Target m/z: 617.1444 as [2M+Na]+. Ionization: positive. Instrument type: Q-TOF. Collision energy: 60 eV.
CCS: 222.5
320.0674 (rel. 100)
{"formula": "C12H15N3O4S", "fragments": "320.0674 C12H15N3NaO4S+"}
